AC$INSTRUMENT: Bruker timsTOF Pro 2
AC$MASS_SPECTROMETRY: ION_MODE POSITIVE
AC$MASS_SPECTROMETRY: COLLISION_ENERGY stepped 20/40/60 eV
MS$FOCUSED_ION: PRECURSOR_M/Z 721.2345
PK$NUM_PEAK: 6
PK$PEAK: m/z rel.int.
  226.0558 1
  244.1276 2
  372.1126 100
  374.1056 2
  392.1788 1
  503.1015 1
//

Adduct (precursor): [2M+Na]+. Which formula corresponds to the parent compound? C17H17F2N3O3.
